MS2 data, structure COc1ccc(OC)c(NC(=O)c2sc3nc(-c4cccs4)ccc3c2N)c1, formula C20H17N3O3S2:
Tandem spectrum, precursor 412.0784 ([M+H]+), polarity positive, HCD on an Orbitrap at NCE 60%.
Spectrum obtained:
peaks <- data.frame(mz_values = c(149.029, 187.032, 203.993, 231.004, 258.999),
  intensity_values = c(6, 9, 33, 100, 52))
